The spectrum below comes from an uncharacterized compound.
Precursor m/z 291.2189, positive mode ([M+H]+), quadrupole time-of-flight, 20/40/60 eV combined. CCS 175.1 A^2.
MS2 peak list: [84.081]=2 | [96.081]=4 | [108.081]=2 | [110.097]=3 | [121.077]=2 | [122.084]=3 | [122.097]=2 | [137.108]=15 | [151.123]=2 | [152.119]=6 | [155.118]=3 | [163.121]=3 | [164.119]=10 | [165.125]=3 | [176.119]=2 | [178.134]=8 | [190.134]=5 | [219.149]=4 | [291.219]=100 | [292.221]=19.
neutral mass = 290.2107
precursor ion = C16H27N4O+
fragments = 219.149 C13H19N2O+, 190.134 C11H16N3+, 178.134 C10H16N3+, 164.119 C9H14N3+, 152.119 C8H14N3+, 137.108 C8H13N2+, 110.097 C7H12N+, 96.081 C6H10N+
formula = C16H26N4O
rdbe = 6
groups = alcohol, tertiary amine, piperazine, pyrrolidine, pyrimidine
smiles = CCc1cc(N2CC3CCCN3CC2CO)nc(CC)n1
